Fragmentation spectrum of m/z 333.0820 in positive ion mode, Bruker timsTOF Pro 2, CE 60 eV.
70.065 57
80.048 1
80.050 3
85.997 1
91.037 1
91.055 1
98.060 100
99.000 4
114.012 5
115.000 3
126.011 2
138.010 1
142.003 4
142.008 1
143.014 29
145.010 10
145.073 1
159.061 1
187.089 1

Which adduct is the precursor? [M+H]+
Which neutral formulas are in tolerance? C14H20O5S2 (-1.5 ppm), C14H15ClF2N2O3 (+2.4 ppm), C12H12ClF3N6 (-5.1 ppm), C8H18FN4O5PS (+8.3 ppm), C20H13ClN2O (+9.3 ppm); 90 CHNOPSFCl formulas within 10 ppm
Deduce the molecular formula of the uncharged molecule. C14H15ClF2N2O3
Annotate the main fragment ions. 98.060 C5H8NO+; 70.065 C4H8N+
Predicted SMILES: O=C1CCCC(C(=O)Nc2ccc(Cl)cc2OCC(F)F)N1
